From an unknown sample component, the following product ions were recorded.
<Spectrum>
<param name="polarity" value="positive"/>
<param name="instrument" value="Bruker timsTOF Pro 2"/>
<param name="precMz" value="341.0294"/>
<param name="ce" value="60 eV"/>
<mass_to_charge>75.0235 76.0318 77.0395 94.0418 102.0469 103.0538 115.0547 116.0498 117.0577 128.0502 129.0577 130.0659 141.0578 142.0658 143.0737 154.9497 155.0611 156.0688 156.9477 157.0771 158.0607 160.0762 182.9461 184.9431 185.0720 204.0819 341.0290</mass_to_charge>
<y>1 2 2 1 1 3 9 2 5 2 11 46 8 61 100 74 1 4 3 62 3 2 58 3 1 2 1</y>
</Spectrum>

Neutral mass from [M+H]+: 341.0294 - 1.0073 = 340.0221 Da.
The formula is C17H13BrN2O (+2.9 ppm, RDBE 12).
How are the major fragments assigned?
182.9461 C7H4BrO+, loss of C10H10N2
157.0771 C10H9N2+, loss of C7H5BrO
154.9497 C6H4Br+, loss of C11H10N2O
143.0737 C10H9N+, loss of C7H5BrNO
142.0658 C10H8N+, loss of C7H6BrNO
141.0578 C10H7N+, loss of C7H7BrNO
130.0659 C9H8N+, loss of C8H6BrNO
129.0577 C9H7N+, loss of C8H7BrNO
117.0577 C8H7N+, loss of C9H7BrNO
Fragment-to-structure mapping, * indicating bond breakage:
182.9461 *C(=O)c1ccccc1Br
157.0771 *NCc1ccc2ncccc2c1
154.9497 *c1ccccc1Br
143.0737 *Cc1ccc2ncccc2c1
Formula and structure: C17H13BrN2O; O=C(NCc1ccc2ncccc2c1)c1ccccc1Br
